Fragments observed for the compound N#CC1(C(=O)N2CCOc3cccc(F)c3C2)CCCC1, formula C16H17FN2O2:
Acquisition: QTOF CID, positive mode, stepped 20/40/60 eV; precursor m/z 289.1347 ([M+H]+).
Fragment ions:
289.135 3 C16H18FN2O2+
165.103 100
138.092 5 C8H12NO+
123.058 4
94.065 12 C6H8N+
84.081 2 C5H10N+
67.054 15 C5H7+
